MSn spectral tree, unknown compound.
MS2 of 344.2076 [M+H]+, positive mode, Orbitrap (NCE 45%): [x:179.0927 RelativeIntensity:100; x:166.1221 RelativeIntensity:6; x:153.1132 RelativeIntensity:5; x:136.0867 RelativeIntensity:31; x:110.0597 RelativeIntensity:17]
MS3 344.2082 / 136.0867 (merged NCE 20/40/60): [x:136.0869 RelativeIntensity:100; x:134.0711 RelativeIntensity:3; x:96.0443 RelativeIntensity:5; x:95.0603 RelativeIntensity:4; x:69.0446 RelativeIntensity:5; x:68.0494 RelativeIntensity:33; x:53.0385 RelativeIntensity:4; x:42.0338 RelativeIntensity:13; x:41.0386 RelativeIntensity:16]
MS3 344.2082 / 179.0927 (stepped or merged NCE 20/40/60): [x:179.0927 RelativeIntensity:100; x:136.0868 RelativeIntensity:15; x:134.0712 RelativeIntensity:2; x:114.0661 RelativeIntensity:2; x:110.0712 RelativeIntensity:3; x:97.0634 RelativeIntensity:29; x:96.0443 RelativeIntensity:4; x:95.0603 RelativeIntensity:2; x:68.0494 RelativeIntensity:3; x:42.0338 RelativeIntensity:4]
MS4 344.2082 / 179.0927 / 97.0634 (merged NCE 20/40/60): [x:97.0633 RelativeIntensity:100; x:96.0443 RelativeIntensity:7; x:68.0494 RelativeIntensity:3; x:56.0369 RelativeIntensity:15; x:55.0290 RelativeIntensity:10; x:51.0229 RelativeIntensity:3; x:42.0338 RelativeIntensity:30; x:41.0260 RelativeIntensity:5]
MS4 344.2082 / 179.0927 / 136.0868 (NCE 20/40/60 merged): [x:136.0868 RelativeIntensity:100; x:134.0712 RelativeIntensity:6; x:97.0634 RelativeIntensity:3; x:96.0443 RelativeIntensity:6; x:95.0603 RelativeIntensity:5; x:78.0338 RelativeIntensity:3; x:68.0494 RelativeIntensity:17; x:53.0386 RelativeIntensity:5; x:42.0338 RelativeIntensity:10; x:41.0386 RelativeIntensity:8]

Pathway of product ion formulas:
C18H26N5O2+, minus C11H16N2O2 gives C7H10N3+
C18H26N5O2+, minus C10H15NO gives C8H11N4O+, minus C4H4NO gives C4H7N3+
C18H26N5O2+, minus C10H15NO gives C8H11N4O+, minus CHNO gives C7H10N3+
formula	C18H25N5O2
smiles	c1c(NC(=O)NC2CCc3nc(C)nn3C2)cccc1OCC(C)C
